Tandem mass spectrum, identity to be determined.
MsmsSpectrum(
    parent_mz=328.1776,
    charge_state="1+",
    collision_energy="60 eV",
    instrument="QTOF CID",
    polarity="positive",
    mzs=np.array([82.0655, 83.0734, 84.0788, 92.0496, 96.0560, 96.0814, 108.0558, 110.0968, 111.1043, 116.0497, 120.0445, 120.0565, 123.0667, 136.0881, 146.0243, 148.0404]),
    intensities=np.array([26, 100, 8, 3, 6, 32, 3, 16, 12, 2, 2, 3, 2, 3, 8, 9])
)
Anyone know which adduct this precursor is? [M+H]+. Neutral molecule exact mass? 327.1695. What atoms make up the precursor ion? C17H22N5O2+. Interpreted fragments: 96.0814 C6H10N+, 83.0734 C5H9N+, 82.0655 C5H8N+. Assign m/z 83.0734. C5H9N+. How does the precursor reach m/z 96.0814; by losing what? C11H12N4O2. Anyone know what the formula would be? C17H21N5O2. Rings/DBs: 10. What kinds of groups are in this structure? methoxy; tertiary amine; nitrile; benzene ring; piperidine. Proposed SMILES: COc1cc(C#N)ccc1OCCN1CCCCC1c1nc[nH]n1.
